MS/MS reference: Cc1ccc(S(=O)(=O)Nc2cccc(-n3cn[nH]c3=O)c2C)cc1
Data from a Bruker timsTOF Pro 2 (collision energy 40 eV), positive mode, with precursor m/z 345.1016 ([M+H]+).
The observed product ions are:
dominant (above 30% of base peak): m/z 106.066 / 159.056
intermediate (5-30%): m/z 91.055 / 104.050 / 105.058 / 116.050 / 117.058 / 131.061 / 133.077 / 143.062 / 146.072 / 147.057 / 147.080 / 148.064 / 172.052 / 173.083 / 189.077 / 190.086 / 194.097
minor (below 5%): m/z 309.080
CCS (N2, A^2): 176.6
